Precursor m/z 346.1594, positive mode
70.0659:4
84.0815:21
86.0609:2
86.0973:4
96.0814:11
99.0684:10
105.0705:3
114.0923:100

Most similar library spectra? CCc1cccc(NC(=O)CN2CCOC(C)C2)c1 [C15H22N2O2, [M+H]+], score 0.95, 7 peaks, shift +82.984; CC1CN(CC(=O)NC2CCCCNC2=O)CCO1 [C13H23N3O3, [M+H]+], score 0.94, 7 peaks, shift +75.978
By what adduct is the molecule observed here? [M+H]+
Molecule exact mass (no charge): 345.1511
Provide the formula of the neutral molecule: C18H23N3O2S
Name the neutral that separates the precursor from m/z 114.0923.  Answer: C12H12N2OS
Candidate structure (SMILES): C1C(C)OCCN1CC(=O)Nc1ncc(Cc2cccc(C)c2)s1
Can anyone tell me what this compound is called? 2-(2-methylmorpholin-4-yl)-N-{5-[(3-methylphenyl)methyl]-1,3-thiazol-2-yl}acetamide
Which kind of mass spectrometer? Bruker timsTOF Pro 2
Energy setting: 60 eV
CCS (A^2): 191.6
